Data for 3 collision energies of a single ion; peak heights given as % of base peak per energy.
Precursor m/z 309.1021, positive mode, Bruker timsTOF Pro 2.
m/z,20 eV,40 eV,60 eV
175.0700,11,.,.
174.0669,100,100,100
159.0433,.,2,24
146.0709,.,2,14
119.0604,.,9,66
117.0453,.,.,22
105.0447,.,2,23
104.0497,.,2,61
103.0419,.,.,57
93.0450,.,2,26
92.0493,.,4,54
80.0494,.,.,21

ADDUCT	[M+H]+
FORMULA	C13H16N4O3S
SMILES	Cn1ncc(C(=O)NC2CCS(=O)(=O)C2)c1-n1cccc1
NAME	N-(1,1-dioxo-1lambda6-thiolan-3-yl)-1-methyl-5-(1H-pyrrol-1-yl)-1H-pyrazole-4-carboxamide
